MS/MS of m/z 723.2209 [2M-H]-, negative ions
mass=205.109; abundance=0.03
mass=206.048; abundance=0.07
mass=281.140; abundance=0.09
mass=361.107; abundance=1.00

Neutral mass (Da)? 362.1146
Assigned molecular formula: C17H19ClN4O3
Structure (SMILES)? CCc1nc(C(=O)N2CCCCC2C(=O)O)nn1-c1ccccc1Cl
Which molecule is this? (2R)-1-[1-(2-chlorophenyl)-5-ethyl-1H-1,2,4-triazole-3-carbonyl]piperidine-2-carboxylic acid
Instrument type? Bruker timsTOF Pro 2
Collision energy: stepped 20/40/60 eV
Collision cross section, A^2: 252.8
